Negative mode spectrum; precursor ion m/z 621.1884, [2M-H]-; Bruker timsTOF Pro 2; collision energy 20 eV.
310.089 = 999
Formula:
C15H15F2NO4
